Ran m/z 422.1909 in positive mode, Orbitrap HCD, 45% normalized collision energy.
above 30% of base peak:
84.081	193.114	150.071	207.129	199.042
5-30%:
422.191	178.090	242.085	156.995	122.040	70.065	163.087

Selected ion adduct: [M+H]+. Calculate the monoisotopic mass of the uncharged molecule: 421.1835. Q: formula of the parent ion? C21H29FN3O3S+. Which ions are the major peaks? 207.129 C12H16FN2+, 199.042 C9H11O3S+, 193.114 C11H14FN2+, 150.071 C9H9FN+, 84.081 C5H10N+. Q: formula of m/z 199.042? C9H11O3S+. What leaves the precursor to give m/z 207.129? C9H13NO3S. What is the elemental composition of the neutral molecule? C21H28FN3O3S. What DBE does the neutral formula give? 9. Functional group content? tertiary amine; aniline nitrogen; sulfonamide; benzene ring; piperazine; aryl fluoride. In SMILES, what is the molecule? CCCOc1ccc(S(=O)(=O)NCCN2CCN(c3ccc(F)cc3)CC2)cc1.
